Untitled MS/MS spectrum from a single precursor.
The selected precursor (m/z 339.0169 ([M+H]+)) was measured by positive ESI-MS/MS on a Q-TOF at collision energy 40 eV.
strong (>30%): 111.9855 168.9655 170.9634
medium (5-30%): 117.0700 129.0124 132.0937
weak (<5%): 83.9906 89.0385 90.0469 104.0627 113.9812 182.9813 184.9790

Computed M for [M+H]+: 339.0169 - 1.0073 = 338.0096
Elemental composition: C14H15BrN2OS, +2.3 ppm, RDBE 8.
Fragment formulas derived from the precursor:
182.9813 C8H8Br+, loss of C6H8N2OS
132.0937 C10H12+, loss of C4H4BrN2OS
129.0124 C4H5N2OS+, loss of C10H11Br
117.0700 C9H9+, loss of C5H7BrN2OS
111.9855 C4H2NOS+, loss of C10H14BrN
83.9906 C3H2NS+, loss of C11H14BrNO
Assigned: N-[2-(4-bromophenyl)-2-methylpropyl]-1,3-thiazole-4-carboxamide / C14H15BrN2OS / CC(C)(CNC(=O)c1cscn1)c1ccc(Br)cc1
